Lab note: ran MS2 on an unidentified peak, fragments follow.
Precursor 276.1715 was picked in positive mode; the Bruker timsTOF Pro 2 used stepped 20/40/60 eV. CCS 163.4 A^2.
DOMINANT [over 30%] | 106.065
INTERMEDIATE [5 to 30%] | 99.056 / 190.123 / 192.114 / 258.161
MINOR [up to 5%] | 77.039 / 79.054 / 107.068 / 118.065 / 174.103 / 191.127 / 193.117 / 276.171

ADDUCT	[M+H]+
FORMULA	C15H21N3O2
SMILES	C1CNC(=O)N1Cc1ccccc1NC(=O)C(C)CC
